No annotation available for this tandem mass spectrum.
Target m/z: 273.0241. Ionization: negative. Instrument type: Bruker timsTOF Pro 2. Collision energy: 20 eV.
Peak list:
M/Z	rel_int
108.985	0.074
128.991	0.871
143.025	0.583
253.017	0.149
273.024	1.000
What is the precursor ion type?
[M-H]-
What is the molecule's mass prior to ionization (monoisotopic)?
274.0309
Precursor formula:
C14H7ClFN2O-
So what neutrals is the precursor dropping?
FH (hydrogen fluoride) to 253.017
Determine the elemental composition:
C14H8ClFN2O
In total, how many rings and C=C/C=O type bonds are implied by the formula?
11
Proposed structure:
N#Cc1cccc(NC(=O)c2ccc(Cl)cc2F)c1
Any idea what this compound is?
4-chloro-N-(3-cyanophenyl)-2-fluorobenzamide
